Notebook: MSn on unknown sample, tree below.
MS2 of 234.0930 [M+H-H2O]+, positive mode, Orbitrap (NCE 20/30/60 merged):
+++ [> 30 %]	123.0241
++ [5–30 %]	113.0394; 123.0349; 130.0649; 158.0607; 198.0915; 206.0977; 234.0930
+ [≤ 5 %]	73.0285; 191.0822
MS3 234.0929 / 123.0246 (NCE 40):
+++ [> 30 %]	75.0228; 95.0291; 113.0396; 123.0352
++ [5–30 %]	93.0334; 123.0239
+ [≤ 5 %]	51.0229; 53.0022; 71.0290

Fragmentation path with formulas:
C13H13FNO2+, minus C6H9NO gives C7H4FO+
Formula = C13H14FNO3
Smiles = O=C(O)C1CCCN(C(=O)c2ccc(F)cc2)C1
